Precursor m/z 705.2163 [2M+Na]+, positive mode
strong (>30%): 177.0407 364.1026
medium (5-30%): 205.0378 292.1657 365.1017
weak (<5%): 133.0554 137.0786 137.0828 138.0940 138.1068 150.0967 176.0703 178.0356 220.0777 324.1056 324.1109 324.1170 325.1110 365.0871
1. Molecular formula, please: C16H15N5O4
2. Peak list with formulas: 177.0407 C7H5N4O2+
3. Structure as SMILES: c1(=O)onc(-c2cnccn2)n1CC(=O)Nc1cc(C)ccc1OC
4. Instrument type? Bruker timsTOF Pro 2
5. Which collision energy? 60 eV
6. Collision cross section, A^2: 250.6
